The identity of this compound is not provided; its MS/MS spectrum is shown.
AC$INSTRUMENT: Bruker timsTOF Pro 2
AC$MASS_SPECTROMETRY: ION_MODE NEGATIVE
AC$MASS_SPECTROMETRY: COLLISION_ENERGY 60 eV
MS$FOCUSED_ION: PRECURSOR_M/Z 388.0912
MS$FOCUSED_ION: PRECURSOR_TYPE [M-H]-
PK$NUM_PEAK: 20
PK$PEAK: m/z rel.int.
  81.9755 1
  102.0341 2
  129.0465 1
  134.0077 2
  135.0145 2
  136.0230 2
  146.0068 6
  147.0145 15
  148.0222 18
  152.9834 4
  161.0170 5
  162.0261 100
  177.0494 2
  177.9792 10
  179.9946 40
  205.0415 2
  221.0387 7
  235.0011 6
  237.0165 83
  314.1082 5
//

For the [M-H]- case the neutral comes to 388.0912 + 1.0073 = 389.0985 Da.
Within 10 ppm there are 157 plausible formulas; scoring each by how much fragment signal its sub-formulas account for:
C11H18F3N5O5S +1.0 ppm, 99%
C17H19N5O2S2 +1.2 ppm, 100%
C14H20FN5O3S2 -1.8 ppm, 100%
C13H15F3N7O2P +2.0 ppm, 100%
Result: C17H19N5O2S2 (+1.2 ppm, RDBE 11). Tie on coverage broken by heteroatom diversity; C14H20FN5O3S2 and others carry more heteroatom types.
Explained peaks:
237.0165 C10H9N2OS2-, loss of C7H9N3O
235.0011 C10H7N2OS2-, loss of C7H11N3O
162.0261 C8H6N2S-, loss of C9H12N3O2S
Match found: C17H19N5O2S2 / Cc1cc(NC(=O)CSc2nc3sc4c(c3c(=O)n2C)CCC4)n(C)n1
